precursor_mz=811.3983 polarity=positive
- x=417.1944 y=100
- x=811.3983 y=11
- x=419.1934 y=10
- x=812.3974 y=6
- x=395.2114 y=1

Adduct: [2M+Na]+
Formula: C19H30N4O3S
Precursor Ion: C38H60N8NaO6S2+
Instrument: Bruker timsTOF Pro 2
Collision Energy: 20 eV
Ccs: 285.8
